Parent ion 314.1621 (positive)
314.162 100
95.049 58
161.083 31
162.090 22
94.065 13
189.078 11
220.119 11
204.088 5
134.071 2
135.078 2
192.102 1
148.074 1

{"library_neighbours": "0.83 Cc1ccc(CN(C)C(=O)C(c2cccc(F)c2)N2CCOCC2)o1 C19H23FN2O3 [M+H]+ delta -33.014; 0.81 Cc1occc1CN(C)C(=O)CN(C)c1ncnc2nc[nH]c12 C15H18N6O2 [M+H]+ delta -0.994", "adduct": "[M+H]+", "neutral_mass": "313.1539", "formula": "C16H19N5O2", "fragments": "220.119 C10H14N5O+; 204.088 C9H10N5O+; 189.078 C9H9N4O+; 161.083 C8H9N4+; 95.049 C6H7O+; 94.065 C6H8N+", "smiles": "Cc1ccc(CN(C)C(=O)Cc2c(C)nc3ncnn3c2C)o1", "instrument": "Bruker timsTOF Pro 2", "collision_energy": "20/40/60 eV combined", "ccs": "175.9"}
